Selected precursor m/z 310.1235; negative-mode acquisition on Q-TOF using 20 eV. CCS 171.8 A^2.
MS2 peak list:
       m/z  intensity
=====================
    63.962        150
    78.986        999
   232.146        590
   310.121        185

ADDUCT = [M-H]-
FORMULA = C14H21N3O3S
FRAGMENTS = 232.146 C13H18N3O-; 78.986 CH3O2S-; 63.962 O2S-
SMILES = CS(=O)(=O)N1CCCCC1C(=O)NCCc1cccnc1
